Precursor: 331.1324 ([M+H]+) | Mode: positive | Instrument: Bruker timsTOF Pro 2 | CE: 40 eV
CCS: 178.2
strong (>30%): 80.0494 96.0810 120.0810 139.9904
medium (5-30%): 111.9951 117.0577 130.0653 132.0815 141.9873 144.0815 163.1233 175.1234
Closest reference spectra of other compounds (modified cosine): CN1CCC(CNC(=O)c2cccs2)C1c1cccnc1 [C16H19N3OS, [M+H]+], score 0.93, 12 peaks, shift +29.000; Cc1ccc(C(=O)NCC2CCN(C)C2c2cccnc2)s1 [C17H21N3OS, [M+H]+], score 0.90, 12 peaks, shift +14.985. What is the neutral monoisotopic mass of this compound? 330.1247. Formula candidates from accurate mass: C17H19ClN4O (+1.2 ppm), C11H20F2N2O7 (+3.8 ppm), C17H24ClFOS (+9.3 ppm); 66 CHNOPSFCl formulas within 10 ppm. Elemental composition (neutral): C17H19ClN4O. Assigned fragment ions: 139.9904 C6H3ClNO+, 132.0815 C9H10N+, 120.0810 C8H10N+, 96.0810 C6H10N+, 80.0494 C5H6N+. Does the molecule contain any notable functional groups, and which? amide, tertiary amine, pyridine, pyrrolidine, aryl chloride. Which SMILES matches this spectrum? CN1CCC(CNC(=O)c2ccncc2Cl)C1c1cccnc1. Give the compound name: 3-chloro-N-{[(2R,3S)-1-methyl-2-(pyridin-3-yl)pyrrolidin-3-yl]methyl}pyridine-4-carboxamide.
